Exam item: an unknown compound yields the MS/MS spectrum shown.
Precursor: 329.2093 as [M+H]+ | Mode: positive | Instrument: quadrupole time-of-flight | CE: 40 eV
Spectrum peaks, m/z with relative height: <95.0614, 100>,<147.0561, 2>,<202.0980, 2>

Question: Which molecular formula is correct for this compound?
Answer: C17H24N6O
Question: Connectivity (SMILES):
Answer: N1(c2ncccc2C(=O)NC)CCCN(Cc2cnn(C)c2)CC1
